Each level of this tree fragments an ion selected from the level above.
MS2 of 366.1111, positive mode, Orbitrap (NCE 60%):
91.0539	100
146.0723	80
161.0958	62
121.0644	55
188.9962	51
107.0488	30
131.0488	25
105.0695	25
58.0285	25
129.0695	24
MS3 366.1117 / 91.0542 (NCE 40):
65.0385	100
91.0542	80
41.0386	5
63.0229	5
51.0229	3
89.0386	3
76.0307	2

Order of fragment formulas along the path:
C16H20N3O5S+, minus C9H13N3O5S gives C7H7+
1. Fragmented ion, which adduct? [M+H]+
2. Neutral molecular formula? C16H19N3O5S
3. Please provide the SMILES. COc1cccc(C2CCCN2S(=O)(=O)c2cnn(CC(=O)O)c2)c1
